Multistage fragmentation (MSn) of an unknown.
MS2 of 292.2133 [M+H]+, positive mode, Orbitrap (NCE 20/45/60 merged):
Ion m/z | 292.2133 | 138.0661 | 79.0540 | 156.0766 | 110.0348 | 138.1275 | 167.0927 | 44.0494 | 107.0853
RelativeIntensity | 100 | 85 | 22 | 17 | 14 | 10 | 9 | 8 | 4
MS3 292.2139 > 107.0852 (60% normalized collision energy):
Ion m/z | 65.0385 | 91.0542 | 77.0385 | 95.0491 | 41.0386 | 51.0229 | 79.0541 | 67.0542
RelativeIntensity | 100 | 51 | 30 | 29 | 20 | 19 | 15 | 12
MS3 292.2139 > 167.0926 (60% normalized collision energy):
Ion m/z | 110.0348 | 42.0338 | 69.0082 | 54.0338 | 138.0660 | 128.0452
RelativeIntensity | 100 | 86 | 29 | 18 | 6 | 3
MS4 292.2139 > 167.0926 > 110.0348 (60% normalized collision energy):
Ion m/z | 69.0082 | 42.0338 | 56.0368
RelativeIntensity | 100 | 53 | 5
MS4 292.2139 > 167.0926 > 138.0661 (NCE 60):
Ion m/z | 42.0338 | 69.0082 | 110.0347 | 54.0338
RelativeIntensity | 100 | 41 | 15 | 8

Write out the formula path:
C15H26N5O+ -(C7H15N5O)-> C8H11+
C15H26N5O+ -(C8H15N)-> C7H11N4O+ -(C3H7N)-> C4H4N3O+
C15H26N5O+ -(C8H15N)-> C7H11N4O+ -(CH3N)-> C6H8N3O+
Formula: C15H25N5O
Smiles: CCn1nc(C)c(C(=O)N2CCC3(CCCN3C)CC2)n1
